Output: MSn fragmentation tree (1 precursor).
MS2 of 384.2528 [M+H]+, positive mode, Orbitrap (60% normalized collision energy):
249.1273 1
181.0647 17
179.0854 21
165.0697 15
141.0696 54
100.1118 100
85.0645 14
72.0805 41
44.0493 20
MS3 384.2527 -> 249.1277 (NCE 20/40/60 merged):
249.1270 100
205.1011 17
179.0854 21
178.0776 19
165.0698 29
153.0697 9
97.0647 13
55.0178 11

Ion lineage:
C24H34NO3+ -(C6H17NO2)-> C18H17O+
Question: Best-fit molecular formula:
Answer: C24H33NO3
Question: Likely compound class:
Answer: Benzenoids / Naphthalenes
Question: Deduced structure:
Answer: CCN(CC)CCOC(=O)C(Cc1cccc2ccccc12)CC1CCCO1
